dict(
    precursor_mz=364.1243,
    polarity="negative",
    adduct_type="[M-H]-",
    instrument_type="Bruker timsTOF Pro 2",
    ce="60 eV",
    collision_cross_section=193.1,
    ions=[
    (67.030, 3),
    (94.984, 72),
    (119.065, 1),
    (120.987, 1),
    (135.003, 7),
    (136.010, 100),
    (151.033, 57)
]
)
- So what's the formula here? C19H19N5OS
- Which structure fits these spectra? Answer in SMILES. Cc1nn(C)c2sc(C(=O)NCc3ccccc3Cn3cccn3)cc12
